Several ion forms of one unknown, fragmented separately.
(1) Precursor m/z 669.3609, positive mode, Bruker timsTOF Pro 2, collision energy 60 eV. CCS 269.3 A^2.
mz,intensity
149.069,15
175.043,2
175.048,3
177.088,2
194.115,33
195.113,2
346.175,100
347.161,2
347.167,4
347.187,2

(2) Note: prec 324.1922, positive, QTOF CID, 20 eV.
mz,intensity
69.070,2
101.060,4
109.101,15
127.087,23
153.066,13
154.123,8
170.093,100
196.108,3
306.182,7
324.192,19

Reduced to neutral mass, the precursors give 323.1858 from 669.3609 as [2M+Na]+; 323.1849 from 324.1922 as [M+H]+.
Question: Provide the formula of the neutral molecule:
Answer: C16H25N3O4
Question: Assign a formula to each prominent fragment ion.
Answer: from the [M+H]+ precursor, 170.093 C7H12N3O2+; 154.123 C9H16NO+; 153.066 C7H9N2O2+; 127.087 C6H11N2O+; 109.101 C8H13+
Question: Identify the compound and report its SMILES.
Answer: CC(C)c1cc(NC(=O)NC(C)C2CC(C(=O)O)C2(C)C)no1
